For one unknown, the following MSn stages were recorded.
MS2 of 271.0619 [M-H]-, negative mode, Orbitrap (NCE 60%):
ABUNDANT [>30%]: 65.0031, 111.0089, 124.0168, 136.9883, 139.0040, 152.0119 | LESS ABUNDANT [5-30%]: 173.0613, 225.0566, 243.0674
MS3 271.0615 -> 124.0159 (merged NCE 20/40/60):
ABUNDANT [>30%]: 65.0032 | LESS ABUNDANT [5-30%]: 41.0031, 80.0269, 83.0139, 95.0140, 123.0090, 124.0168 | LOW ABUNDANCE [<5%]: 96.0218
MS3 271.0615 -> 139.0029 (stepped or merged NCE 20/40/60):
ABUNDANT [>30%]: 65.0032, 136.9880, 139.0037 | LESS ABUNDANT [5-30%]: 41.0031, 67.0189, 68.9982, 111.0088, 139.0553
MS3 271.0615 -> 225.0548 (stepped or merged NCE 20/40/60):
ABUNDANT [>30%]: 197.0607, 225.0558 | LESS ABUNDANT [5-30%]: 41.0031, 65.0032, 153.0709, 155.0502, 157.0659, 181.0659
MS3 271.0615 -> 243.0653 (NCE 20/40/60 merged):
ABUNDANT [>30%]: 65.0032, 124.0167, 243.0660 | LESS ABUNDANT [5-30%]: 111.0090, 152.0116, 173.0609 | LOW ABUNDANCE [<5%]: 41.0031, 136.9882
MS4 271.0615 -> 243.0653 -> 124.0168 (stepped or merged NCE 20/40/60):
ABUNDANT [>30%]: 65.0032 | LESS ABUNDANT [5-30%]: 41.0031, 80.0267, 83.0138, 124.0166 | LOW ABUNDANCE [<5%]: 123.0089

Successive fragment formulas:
C15H11O5- -(C9H7O2)-> C6H4O3-
C15H11O5- -(C9H8O)-> C6H3O4-
C15H11O5- -(CH2O2)-> C14H9O3-
C15H11O5- -(CO)-> C14H11O4- -(C8H7O)-> C6H4O3-
Question: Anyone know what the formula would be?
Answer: C15H12O5
Question: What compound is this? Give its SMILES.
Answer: O=C1CC(c2ccccc2)Oc2cc(O)c(O)c(O)c21
Question: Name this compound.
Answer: (2S)-dihydrobaicalein
